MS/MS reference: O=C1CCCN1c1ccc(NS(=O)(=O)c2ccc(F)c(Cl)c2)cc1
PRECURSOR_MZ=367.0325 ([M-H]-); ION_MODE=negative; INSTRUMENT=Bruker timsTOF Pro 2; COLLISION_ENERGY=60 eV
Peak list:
# high
175.0883
# mid
106.0538 / 128.9903 / 133.0408 / 147.0570 / 174.0788 / 192.9536
